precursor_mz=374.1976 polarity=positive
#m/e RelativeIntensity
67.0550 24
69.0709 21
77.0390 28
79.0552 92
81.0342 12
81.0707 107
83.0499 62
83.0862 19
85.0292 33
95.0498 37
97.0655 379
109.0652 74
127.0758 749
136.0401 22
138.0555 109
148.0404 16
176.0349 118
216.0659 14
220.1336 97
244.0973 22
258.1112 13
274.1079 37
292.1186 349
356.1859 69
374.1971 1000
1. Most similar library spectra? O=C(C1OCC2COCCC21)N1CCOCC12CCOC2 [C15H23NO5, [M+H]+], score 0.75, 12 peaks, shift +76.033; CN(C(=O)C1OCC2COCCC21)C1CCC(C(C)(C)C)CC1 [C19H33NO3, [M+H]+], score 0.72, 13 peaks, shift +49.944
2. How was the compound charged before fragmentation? [M+H]+
3. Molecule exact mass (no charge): 373.1889
4. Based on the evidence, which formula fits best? C21H27NO5
5. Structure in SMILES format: O=C(C1OCC2COCCC21)N(c1ccc2c(c1)OCO2)C1CCCCC1
6. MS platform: Bruker timsTOF Pro 2
7. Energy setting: stepped 20/40/60 eV
8. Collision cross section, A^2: 189.2
